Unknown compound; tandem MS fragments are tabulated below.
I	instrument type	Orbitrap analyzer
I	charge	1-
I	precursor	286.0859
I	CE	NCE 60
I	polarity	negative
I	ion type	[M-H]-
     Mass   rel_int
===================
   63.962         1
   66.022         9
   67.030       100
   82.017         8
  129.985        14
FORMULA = C11H17N3O4S
SMILES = O=S(=O)(NC1CCOC2(CCOC2)C1)c1cn[nH]c1
